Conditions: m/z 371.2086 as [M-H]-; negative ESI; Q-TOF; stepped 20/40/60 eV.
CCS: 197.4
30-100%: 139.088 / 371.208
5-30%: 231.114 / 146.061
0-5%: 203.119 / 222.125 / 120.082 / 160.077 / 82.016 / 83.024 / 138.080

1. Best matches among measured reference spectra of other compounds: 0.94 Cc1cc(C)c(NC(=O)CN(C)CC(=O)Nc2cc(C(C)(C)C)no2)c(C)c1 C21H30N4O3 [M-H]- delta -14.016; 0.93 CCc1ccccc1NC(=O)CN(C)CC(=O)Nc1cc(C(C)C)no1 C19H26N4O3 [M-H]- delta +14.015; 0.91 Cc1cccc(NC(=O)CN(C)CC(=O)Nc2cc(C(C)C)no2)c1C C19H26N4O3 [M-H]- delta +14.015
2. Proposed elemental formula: C20H28N4O3
3. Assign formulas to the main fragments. 231.114 C13H15N2O2-, 222.125 C11H16N3O2-, 203.119 C12H15N2O-, 146.061 C9H8NO-, 139.088 C7H11N2O-
4. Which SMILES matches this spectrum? CCc1ccccc1NC(=O)CN(C)CC(=O)Nc1cc(C(C)(C)C)no1
5. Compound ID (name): N-(3-tert-butyl-1,2-oxazol-5-yl)-2-({[(2-ethylphenyl)carbamoyl]methyl}(methyl)amino)acetamide
